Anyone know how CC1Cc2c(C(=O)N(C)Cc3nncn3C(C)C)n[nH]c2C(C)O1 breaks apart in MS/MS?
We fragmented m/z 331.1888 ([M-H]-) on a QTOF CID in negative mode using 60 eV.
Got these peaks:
m/z 164.082 (53) "C8H10N3O-", 134.048 (20), 109.051 (37) "C4H5N4-", 107.061 (100) "C6H7N2-", 95.036 (12), 93.020 (34), 91.019 (12), 82.041 (10) "C3H4N3-"
Collision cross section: 190.6
